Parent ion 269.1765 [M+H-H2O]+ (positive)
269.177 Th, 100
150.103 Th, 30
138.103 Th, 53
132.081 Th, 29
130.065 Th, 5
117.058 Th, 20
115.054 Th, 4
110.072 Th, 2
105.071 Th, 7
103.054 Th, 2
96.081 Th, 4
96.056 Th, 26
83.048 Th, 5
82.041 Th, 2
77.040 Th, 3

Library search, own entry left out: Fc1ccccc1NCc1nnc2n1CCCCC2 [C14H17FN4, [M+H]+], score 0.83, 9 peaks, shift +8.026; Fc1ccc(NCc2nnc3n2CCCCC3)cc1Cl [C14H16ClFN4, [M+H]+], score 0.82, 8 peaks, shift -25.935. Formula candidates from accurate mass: C16H22N4O (+1.5 ppm), C15H27ClN2O (-4.9 ppm), C11H22F4N4 (+6.0 ppm), C15H26O5 (+6.2 ppm), C10H24F2N4O3 (-6.5 ppm); 10 CHNOPSFCl formulas within 10 ppm. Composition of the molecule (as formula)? C16H22N4O. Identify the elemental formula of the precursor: C16H21N4+. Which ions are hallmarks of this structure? 77.040 = phenyl. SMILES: Cc1ccc(CO)cc1NCc1nnc2n1CCCCC2. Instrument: Bruker timsTOF Pro 2. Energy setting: 20/40/60 eV combined. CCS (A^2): 162.0.
